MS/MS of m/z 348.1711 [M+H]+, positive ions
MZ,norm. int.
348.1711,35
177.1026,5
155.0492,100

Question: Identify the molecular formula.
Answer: C21H21N3O2
Question: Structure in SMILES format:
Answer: Cc1ccc(C(=O)NCCCNC(=O)c2cccc3ccccc23)cn1
Question: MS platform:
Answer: Orbitrap ID-X
Question: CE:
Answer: 20% (normalized)
